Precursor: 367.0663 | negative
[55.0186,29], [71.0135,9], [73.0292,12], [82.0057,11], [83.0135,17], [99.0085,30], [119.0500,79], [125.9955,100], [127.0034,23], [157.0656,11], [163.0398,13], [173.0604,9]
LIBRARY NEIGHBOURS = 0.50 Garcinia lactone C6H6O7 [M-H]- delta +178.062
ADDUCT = [M-H]-
NEUTRAL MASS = 368.0743
FORMULA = C16H16O10
FRAGMENTS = 163.0398 C9H7O3-, 127.0034 C5H3O4-, 125.9955 C5H2O4-, 119.0500 C8H7O-, 99.0085 C4H3O3-, 83.0135 C4H3O2-, 73.0292 C3H5O2-, 55.0186 C3H3O-
DIAGNOSTIC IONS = 163.0398 = coumarate
RDBE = 9
CLASS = Phenylpropanoids and polyketides > Cinnamic acids and derivatives > Hydroxycinnamic acids and derivatives
SMILES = COC(=O)C(O)(CC(=O)O)C(OC(=O)C=Cc1ccc(O)cc1)C(=O)O
INSTRUMENT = Orbitrap ID-X
COLLISION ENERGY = NCE 60%
